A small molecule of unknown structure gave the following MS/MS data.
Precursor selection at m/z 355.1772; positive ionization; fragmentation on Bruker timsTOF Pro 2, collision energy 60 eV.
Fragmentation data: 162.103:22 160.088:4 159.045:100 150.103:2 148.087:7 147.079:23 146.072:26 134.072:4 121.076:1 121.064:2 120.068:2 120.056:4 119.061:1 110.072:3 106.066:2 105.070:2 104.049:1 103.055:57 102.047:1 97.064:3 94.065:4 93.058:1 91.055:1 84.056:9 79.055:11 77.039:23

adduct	[M+H]+
formula	C19H22N4O3
smiles	Cc1ccc2oc(C(=O)NCC3CC(c4nncn4C)CC3O)cc2c1
